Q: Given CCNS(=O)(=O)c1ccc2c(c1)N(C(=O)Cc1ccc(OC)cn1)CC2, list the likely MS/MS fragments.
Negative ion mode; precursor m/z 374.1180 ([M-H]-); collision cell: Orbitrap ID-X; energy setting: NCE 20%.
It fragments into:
tall	148.0397 [C8H6NO2-], 225.0695 [C10H13N2O2S-]
medium	336.1017
short	374.1172 [C18H20N3O4S-]
